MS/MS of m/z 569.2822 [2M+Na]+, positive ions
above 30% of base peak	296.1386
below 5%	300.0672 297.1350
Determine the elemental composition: C15H19N3O2. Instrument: Bruker timsTOF Pro 2. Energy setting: 20 eV. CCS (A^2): 242.8.
